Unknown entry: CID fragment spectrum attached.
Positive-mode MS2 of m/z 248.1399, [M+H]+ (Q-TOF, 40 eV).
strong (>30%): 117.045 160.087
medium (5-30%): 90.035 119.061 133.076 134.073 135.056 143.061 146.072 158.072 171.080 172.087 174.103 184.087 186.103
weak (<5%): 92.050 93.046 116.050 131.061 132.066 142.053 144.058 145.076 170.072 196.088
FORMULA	C13H17N3O2
SMILES	Cc1nc(N2CCOC(C(C)O)C2)ccc1C#N
